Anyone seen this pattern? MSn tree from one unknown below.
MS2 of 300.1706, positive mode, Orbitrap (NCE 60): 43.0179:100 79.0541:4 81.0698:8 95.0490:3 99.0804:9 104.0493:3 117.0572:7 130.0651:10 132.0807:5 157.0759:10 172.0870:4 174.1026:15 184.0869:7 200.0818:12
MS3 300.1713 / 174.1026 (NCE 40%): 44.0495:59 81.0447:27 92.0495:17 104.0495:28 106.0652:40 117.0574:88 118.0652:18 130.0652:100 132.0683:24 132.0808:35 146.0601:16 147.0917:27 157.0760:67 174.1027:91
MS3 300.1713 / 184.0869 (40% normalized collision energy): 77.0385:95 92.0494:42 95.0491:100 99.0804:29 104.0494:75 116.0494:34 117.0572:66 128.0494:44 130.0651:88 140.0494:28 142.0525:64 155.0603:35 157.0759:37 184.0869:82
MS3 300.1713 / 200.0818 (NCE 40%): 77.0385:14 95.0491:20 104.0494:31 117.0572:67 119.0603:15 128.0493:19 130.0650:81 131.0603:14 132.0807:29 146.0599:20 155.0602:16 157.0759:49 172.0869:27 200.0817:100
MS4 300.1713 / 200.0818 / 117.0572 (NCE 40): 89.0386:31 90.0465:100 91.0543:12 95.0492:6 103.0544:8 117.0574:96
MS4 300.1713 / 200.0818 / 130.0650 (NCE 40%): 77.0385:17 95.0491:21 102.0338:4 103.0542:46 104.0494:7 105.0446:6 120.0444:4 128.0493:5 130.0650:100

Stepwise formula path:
C17H22N3O2+, minus C7H10O2 gives C10H12N3+
C17H22N3O2+, minus C6H12O2 gives C11H10N3+
C17H22N3O2+, minus C6H12O gives C11H10N3O+
1. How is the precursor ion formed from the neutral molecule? [M+H]+
2. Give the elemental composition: C17H21N3O2
3. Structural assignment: Cc1cn(-c2ccccc2)nc1NC(=O)C1OC(C)CC1C
